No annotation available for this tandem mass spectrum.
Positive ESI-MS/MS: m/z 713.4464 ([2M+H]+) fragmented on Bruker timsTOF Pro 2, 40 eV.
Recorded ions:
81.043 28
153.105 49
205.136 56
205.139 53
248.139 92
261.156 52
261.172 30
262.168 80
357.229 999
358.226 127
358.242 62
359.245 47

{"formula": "C20H28N4O2", "smiles": "CCn1ccnc1CN(C(=O)c1oc(C)cc1C)C1CC12CCNCC2"}
